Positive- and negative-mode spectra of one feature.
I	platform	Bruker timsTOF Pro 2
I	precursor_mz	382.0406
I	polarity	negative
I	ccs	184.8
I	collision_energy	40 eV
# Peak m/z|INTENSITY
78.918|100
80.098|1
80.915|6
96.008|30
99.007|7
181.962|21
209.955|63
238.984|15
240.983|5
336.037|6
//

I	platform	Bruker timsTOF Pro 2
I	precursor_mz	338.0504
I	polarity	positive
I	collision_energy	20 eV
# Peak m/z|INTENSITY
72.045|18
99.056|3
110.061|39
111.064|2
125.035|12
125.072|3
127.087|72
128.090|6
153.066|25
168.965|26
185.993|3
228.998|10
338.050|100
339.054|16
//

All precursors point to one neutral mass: 337.0424 from 382.0406 as [M+HCOO]-, 337.0431 from 338.0504 as [M+H]+.
formula	C14H16BrN3O2
fragments	from the [M+H]+ precursor, 168.965 C7H6Br+, 153.066 C7H9N2O2+, 127.087 C6H11N2O+, 110.061 C6H8NO+, 72.045 C3H6NO+
smiles	CCc1cc(CNC(=O)NCc2cccc(Br)c2)on1
